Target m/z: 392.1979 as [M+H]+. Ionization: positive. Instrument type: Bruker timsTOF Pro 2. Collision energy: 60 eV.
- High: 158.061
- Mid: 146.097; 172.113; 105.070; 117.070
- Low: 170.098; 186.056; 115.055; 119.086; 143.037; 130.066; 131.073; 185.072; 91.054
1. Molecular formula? C23H25N3O3
2. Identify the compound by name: N-[2-hydroxy-3-(1,2,3,4-tetrahydroisoquinolin-2-yl)propyl]-6-methoxyquinoline-2-carboxamide
3. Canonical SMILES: COc1ccc2nc(C(=O)NCC(O)CN3CCc4ccccc4C3)ccc2c1
